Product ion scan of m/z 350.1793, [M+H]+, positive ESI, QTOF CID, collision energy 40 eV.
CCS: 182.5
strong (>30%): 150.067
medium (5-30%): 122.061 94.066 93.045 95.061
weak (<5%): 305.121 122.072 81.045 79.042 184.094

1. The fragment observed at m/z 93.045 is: C5H5N2+
2. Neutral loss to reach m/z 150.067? C10H14F2N2
3. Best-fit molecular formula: C17H21F2N5O
4. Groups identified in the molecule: amide; tertiary amine; aniline nitrogen; benzene ring; aryl fluoride
5. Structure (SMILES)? c1cc(N(C)C)nnc1C(=O)NCC(c1c(F)cccc1F)N(C)C
